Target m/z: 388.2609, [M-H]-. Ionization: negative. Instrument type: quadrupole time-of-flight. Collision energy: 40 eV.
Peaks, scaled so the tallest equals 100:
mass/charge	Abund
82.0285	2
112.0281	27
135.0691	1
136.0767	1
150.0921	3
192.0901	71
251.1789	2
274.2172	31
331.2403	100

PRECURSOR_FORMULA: C22H34N3O3-. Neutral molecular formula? C22H35N3O3. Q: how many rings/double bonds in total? 7. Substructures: amide, pyridine. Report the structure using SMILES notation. CCc1cc(C(=O)N(CC(=O)NC)CC2CCC(C(C)C)CC2)cn(C)c1=O.
